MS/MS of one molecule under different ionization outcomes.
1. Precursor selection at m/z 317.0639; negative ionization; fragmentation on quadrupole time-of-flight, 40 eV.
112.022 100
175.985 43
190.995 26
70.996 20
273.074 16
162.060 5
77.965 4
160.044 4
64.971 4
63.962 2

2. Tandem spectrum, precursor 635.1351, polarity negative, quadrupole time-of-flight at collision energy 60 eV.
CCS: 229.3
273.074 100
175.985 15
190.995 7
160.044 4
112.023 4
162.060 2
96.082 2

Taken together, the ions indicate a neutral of 318.0712 from 317.0639 as [M-H]-; 318.0712 from 635.1351 as [2M-H]-.
- Which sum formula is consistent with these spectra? C12H18N2O4S2
- Fragment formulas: from the [M-H]- precursor, 273.074 C11H17N2O2S2-, 190.995 C5H7N2O2S2-, 175.985 C5H6NO2S2-, 162.060 C6H12NO2S-, 112.022 C5H6NS-
- Structure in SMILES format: CCC1C(C(=O)O)CCN1S(=O)(=O)c1sc(C)nc1C
